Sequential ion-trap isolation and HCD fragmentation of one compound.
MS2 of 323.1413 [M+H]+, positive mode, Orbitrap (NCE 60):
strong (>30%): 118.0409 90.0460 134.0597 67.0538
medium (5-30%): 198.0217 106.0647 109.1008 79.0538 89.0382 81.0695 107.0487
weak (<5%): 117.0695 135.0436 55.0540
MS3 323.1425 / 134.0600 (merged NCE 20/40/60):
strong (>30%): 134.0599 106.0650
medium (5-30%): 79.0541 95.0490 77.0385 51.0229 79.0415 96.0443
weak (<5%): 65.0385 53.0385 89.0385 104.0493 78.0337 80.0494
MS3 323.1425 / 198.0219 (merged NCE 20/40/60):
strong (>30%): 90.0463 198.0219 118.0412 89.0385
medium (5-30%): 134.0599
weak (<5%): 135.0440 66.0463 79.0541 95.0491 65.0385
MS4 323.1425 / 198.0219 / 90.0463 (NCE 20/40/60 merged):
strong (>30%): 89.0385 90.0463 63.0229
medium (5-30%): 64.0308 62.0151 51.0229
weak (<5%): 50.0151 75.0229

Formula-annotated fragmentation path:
C16H23N2O3S+, minus C8H15NO2S gives C8H8NO+
C16H23N2O3S+, minus C8H15N gives C8H8NO3S+, minus CH2NO3S gives C7H6+
Q: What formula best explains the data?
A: C16H22N2O3S
Q: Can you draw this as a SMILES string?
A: NS(=O)(=O)Cc1cccc(C(=O)NC2CC23CCCCC3)c1
